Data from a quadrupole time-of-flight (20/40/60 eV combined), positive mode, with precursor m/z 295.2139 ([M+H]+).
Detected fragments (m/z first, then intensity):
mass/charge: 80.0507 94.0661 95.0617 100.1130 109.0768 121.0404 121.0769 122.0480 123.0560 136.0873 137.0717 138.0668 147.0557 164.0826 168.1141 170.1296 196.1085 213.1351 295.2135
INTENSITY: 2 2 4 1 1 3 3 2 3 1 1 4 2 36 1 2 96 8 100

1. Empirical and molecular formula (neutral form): C15H26N4O2
2. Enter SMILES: COCCn1nc(C)c(NC(=O)NC2CCCCC2)c1C
